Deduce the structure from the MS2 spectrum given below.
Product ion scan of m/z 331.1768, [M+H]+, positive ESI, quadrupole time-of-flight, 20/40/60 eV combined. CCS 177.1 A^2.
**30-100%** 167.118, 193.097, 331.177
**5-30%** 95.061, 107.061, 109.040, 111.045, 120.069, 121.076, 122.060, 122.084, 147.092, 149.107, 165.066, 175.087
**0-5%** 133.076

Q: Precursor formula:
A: C17H23N4O3+
Q: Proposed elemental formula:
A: C17H22N4O3
Q: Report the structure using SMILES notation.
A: COc1ccc(CNC(=O)C2CCCOC2c2nccn2C)nc1
